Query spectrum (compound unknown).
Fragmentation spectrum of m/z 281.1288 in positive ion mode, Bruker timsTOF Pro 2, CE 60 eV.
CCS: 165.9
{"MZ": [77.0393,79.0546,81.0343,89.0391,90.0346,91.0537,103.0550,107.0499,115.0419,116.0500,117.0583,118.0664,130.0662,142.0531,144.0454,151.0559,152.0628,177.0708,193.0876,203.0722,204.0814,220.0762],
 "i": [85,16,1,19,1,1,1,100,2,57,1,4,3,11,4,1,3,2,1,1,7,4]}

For [M+H]+ the neutral molecule weighs 281.1288 - 1.0073 = 280.1215.
Formula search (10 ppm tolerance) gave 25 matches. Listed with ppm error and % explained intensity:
C17H16N2O2 +1.2 ppm, 100%
C14H17FN2O3 -2.8 ppm, 98%
C10H13FN8O +6.7 ppm, 100%
Coverage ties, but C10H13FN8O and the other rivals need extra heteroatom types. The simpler C17H16N2O2 is right (+1.2 ppm; RDBE 11).
Interpreting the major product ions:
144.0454 C9H6NO+, loss of C8H11NO
142.0531 C9H6N2+, loss of C8H11O2
116.0500 C8H6N+, loss of C9H11NO2
107.0499 C7H7O+, loss of C10H10N2O
89.0391 C7H5+, loss of C10H12N2O2
79.0546 C6H7+, loss of C11H10N2O2
77.0393 C6H5+, loss of C11H12N2O2; phenyl
Matched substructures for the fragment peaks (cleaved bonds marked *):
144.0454 *C(=O)c1cccc2[nH]ccc12
116.0500 *c1cccc2[nH]ccc12
107.0499 *Cc1cccc(O)c1
89.0391 *Cc1cccc(*)c1
Our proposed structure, CN(Cc1cccc(O)c1)C(=O)c1cccc2[nH]ccc12, matches the formula C17H16N2O2.
